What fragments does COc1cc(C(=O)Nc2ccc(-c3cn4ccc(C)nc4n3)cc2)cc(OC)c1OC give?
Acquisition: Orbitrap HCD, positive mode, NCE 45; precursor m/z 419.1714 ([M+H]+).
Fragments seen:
57.070:12
71.085:18
85.101:8
135.044:15 C8H7O2+
149.023:30 C8H5O3+
163.039:8 C9H7O3+
181.049:7 C9H9O4+
224.106:100
281.140:39
358.142:8
361.129:10 C20H17N4O3+
375.145:8 C21H19N4O3+
385.129:16 C22H17N4O3+
389.124:45 C21H17N4O4+
403.140:30 C22H19N4O4+
419.171:33 C23H23N4O4+
